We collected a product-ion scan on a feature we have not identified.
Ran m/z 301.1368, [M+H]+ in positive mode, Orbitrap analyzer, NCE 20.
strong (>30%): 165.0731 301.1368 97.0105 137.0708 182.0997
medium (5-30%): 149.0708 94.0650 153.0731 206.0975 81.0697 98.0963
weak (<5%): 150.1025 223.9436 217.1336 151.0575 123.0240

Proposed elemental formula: C17H20N2OS. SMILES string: c1ccccc1NC(=O)NCC1(c2cccs2)CCCC1.
